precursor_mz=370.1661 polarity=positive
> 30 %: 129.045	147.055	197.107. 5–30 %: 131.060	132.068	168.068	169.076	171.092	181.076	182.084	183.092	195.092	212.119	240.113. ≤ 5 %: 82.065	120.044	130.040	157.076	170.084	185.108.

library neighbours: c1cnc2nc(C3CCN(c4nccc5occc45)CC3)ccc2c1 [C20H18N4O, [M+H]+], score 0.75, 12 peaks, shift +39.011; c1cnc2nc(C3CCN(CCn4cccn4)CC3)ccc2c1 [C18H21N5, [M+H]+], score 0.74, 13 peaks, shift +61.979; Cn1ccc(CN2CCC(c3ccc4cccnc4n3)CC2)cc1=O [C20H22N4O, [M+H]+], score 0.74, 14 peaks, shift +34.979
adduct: [M+H]+
candidate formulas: C22H19N5O (-0.4 ppm), C21H23NO5 (+3.3 ppm), C13H24F5NO5 (+3.7 ppm); 31 CHNOPSFCl formulas within 5 ppm
formula: C22H19N5O
groups: amide; benzene ring; pyridine; piperidine
smiles: O=C(c1cnc2ccccc2n1)N1CCC(c2ccc3cccnc3n2)CC1
instrument: Orbitrap ID-X
collision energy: NCE 60
